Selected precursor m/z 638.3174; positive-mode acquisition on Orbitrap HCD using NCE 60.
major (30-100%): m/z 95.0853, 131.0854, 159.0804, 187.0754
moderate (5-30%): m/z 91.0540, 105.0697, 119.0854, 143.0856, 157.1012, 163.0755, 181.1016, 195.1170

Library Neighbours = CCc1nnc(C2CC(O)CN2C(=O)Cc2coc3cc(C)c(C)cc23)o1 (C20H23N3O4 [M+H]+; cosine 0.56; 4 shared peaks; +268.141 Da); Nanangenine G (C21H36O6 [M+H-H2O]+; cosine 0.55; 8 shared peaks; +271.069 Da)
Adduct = [M+NH4]+
Formula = C32H44O12
Class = Lipids and lipid-like molecules > Prenol lipids > Diterpenoids
Groups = ester, ketone
Smiles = C=C1C(OC(C)=O)C(OC(=O)C(C)C)C(=O)C(C)(C)C=CC(C)C(=O)C2(OC(C)=O)CC(C)C(OC(C)=O)C2C1OC(C)=O
